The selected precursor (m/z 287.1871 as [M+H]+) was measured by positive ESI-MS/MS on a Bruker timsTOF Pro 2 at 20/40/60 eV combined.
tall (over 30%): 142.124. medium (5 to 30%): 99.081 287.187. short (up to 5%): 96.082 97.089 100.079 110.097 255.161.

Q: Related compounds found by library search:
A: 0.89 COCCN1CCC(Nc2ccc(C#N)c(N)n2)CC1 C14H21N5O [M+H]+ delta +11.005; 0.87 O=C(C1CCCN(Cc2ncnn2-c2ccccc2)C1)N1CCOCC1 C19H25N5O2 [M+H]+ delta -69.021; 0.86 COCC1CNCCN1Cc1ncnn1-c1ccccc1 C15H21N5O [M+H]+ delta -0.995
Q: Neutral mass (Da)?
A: 286.1794
Q: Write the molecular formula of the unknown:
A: C16H22N4O
Q: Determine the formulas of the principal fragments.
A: 142.124 C8H16NO+; 110.097 C7H12N+; 99.081 C6H11O+
Q: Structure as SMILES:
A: COC1CN(Cc2ncnn2-c2ccccc2)CCC1C
